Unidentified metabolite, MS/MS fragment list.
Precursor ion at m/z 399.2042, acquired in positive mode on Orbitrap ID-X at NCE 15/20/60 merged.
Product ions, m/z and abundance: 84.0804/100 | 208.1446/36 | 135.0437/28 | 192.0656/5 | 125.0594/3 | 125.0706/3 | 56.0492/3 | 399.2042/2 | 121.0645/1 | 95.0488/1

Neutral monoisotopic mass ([M+H]+): 399.2042 - 1.0073 = 398.1969 Da
5 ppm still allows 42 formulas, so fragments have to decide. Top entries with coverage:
C18H27FN4O5 +0.9 ppm, 100%
C14H26N10O2S +2.1 ppm, 100%
C21H26N4O4 +3.8 ppm, 100%
Parsimony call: C21H26N4O4 (+3.8 ppm, RDBE 11) beats C18H27FN4O5, which covers the fragments equally but needs more heteroatom kinds.
Working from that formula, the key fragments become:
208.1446 C11H18N3O+, loss of C10H9NO3
192.0656 C10H10NO3+, loss of C11H17N3O
135.0437 C8H7O2+, loss of C13H20N4O2; methylenedioxybenzyl or methoxybenzoyl
125.0706 C6H9N2O+, loss of C15H18N2O3
84.0804 C5H10N+, loss of C16H17N3O4; tetrahydropyridinium (piperidine type)
Observed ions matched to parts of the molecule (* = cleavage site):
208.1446 *N1CCCCC1c1nnc(C2CCC2)o1
192.0656 *C(=O)CNC(=O)c1cccc(OC)c1
135.0437 *C(=O)c1cccc(OC)c1
125.0706 *c1nnc(C2CCC2)o1
Best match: COc1cccc(C(=O)NCC(=O)N2CCCCC2c2nnc(C3CCC3)o2)c1 [C21H26N4O4]
